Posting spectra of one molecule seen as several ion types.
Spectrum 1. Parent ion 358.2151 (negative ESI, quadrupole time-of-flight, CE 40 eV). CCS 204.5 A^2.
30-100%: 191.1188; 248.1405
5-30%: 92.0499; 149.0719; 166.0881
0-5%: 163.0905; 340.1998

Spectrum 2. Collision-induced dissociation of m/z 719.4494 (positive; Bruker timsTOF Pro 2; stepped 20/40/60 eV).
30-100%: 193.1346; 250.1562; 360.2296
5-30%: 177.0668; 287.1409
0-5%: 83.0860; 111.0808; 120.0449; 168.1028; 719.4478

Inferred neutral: 359.2224 from 358.2151 as [M-H]-, 359.2211 from 719.4494 as [2M+H]+
Q: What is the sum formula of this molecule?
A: C20H29N3O3
Q: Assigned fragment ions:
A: from the [M-H]- precursor, 248.1405 C13H18N3O2-, 191.1188 C11H15N2O-, 166.0881 C9H12NO2-, 149.0719 C8H9N2O-, 92.0499 C6H6N-
Q: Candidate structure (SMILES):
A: CCN(CC)C(=O)c1cccc(NC(=O)CNC(=O)C2CCCCC2)c1
